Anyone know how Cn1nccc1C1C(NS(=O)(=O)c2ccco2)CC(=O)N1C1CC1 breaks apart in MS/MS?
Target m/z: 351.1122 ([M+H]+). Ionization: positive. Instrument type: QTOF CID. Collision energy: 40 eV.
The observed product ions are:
# HIGH
81.045 [C4H5N2+] 83.061 [C4H7N2+] 95.061 [C5H7N2+] 109.040 119.061 [C7H7N2+] 120.063 121.064 130.980 [C4H3O3S+] 134.072 [C7H8N3+] 135.079 136.086 [C7H10N3+] 137.071 [C7H9N2O+] 161.071 [C9H9N2O+] 163.074 164.082 [C8H10N3O+] 191.093 [C9H11N4O+]
Collision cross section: 179.4
